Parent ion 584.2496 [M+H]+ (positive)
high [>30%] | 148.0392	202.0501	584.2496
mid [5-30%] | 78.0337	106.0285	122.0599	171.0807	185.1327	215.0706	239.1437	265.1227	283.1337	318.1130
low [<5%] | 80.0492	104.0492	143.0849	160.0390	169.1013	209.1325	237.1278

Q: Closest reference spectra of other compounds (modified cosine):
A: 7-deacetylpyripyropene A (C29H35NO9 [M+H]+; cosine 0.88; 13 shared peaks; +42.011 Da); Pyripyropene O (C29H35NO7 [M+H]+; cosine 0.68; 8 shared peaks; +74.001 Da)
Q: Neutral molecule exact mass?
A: 583.2417
Q: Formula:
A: C31H37NO10
Q: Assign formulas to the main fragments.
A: 318.1130 C20H16NO3+; 202.0501 C11H8NO3+; 160.0390 C9H6NO2+; 80.0492 C5H6N+; 78.0337 C5H4N+
Q: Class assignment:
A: Steroids and steroid derivatives / Hydroxysteroids
Q: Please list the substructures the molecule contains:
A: ester; alcohol; pyridine
Q: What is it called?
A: Pyripyropene A
Q: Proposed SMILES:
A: CC(=O)OCC1(C)C(OC(C)=O)CCC2(C)C1CC(OC(C)=O)C1(C)Oc3cc(-c4cccnc4)oc(=O)c3C(O)C21
Q: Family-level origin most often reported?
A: Trichocomaceae
Q: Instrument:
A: Orbitrap ID-X
Q: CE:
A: stepped or merged NCE 20/45/60
